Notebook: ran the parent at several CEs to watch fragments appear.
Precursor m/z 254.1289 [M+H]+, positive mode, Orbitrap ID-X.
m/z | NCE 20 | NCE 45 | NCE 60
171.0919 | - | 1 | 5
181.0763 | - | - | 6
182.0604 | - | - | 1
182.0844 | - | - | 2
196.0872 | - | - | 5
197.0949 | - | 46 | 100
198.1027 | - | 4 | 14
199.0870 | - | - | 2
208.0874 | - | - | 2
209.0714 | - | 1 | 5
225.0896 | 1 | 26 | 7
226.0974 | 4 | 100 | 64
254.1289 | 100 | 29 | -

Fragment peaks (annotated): 226.0974 C13H12N3O+; 225.0896 C13H11N3O+; 198.1027 C12H12N3+
Give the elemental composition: C15H15N3O
How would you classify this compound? Quinolines and derivatives / Benzoquinolines
Molecule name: Ethacridine
Molecular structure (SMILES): CCOc1ccc2nc3cc(N)ccc3c(N)c2c1
